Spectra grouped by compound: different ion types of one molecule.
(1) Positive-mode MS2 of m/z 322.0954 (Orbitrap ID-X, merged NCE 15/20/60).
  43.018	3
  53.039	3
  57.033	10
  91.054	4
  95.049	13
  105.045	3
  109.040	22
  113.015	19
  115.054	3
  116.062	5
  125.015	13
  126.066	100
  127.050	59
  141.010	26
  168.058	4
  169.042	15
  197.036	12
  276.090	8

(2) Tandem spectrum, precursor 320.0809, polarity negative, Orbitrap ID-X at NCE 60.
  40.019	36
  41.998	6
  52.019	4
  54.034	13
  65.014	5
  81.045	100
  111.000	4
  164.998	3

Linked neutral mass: 321.0881 from 322.0954 as [M+H]+; 321.0882 from 320.0809 as [M-H]-
formula: C15H16ClN3O3
fragments: from the [M-H]- precursor, 81.045 C4H5N2-, 65.014 C3HN2-, 54.034 C3H4N-, 52.019 C3H2N-, 41.998 CNO-
smiles: CCC(NC(=O)c1cc(C)[nH]n1)(C(=O)O)c1ccc(Cl)cc1
